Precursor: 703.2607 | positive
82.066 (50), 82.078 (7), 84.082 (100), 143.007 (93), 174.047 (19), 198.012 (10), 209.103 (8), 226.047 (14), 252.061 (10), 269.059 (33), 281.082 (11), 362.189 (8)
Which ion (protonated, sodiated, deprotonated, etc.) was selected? [2M+H]+. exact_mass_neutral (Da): 351.1262. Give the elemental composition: C16H19ClFN5O. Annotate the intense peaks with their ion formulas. 84.082 C5H10N+, 82.066 C5H8N+. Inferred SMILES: CN(Cc1ccc(F)cc1Cl)C(=O)c1cn(C2CCNCC2)nn1. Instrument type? Bruker timsTOF Pro 2. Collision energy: 60 eV. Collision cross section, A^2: 269.0.
